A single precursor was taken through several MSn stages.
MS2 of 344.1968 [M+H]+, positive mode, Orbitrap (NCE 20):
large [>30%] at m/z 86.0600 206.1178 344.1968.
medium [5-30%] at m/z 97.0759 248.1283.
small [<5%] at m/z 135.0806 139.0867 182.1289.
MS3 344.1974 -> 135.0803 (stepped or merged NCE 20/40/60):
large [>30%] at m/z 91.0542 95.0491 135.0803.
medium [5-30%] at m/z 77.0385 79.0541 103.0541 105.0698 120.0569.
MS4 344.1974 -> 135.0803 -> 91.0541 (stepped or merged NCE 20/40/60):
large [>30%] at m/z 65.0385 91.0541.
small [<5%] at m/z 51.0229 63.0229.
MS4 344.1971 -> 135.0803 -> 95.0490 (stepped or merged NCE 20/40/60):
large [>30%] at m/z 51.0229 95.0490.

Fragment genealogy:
C19H26N3O3+ -(C10H15N3O2)-> C9H11O+ -(C2H4O)-> C7H7+
C19H26N3O3+ -(C10H15N3O2)-> C9H11O+ -(C3H4)-> C6H7O+
- Which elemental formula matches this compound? C19H25N3O3
- Give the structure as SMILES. COc1cc(CC(=O)N2CCOCC2c2c(C)n[nH]c2C)ccc1C
